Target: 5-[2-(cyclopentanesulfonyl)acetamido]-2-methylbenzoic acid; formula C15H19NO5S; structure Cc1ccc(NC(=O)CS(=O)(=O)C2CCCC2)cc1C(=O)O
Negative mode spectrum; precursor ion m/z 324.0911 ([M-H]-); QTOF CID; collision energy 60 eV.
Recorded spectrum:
**intense [above 30% of base peak]** 63.9633 [O2S-], 78.9863 [CH3O2S-]
**moderate [5-30%]** 103.9567 [C2O3S-], 104.0505 [C7H6N-], 105.0581 [C7H7N-], 106.0669 [C7H8N-], 133.0325 [C5H9O2S-], 173.0266 [C7H9O3S-]
**faint [below 5%]** 77.9780 [CH2O2S-], 146.0604 [C9H8NO-], 148.0409 [C8H6NO2-]
